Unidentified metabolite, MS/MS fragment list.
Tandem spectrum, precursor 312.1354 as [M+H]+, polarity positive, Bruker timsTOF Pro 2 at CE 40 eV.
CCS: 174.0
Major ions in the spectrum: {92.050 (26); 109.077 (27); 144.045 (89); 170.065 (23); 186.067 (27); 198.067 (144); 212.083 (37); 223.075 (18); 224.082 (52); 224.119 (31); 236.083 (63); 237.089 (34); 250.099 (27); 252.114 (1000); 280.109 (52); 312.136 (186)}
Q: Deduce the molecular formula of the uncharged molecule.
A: C17H17N3O3
Q: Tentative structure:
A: COC(=O)C1CCc2nnc(-c3cc4ccccc4o3)n2CC1
